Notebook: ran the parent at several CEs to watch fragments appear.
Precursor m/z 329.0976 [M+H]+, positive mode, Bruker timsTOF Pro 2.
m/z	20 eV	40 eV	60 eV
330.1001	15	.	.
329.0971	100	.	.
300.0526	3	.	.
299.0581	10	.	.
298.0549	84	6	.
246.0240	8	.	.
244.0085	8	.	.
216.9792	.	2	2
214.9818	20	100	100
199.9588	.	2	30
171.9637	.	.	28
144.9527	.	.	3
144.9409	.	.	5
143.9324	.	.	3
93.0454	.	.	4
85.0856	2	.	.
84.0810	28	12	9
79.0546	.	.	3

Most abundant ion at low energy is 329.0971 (C13H22BrN4O+); at high energy it is 214.9818 (C7H8BrN2O+).
Annotated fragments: 298.0549 C12H17BrN3O+, 214.9818 C7H8BrN2O+, 199.9588 C6H5BrN2O+, 171.9637 C5H5BrN2+, 84.0810 C5H10N+
Formula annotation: C13H21BrN4O
Write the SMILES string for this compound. CNC1CCCN(C(=O)c2[nH]nc(C(C)C)c2Br)C1
